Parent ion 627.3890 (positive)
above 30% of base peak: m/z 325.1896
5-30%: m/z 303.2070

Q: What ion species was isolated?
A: [2M+Na]+
Q: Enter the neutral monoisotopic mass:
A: 302.1994
Q: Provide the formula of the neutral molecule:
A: C18H26N2O2
Q: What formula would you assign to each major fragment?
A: 325.1896 C18H26N2NaO2+
Q: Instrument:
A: Bruker timsTOF Pro 2
Q: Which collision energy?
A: 20 eV
Q: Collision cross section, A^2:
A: 245.4
